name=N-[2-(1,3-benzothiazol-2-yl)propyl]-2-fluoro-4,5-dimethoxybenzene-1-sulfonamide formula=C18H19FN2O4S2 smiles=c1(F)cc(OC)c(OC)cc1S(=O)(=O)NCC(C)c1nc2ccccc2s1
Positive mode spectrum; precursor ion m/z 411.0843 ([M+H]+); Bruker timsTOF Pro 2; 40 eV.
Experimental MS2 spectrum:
#1 97.0448,4
#2 112.0320,5
#3 131.0732,3
#4 143.0506,7
#5 155.0507,100
#6 162.0377,20
#7 163.0452,21
#8 164.0532,53
#9 166.0493,3
#10 171.0456,54
#11 176.0534,56
#12 178.0509,3
#13 191.0641,4
#14 203.0175,4
#15 219.0122,24
#16 255.0259,20
Ion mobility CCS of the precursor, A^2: 192.8
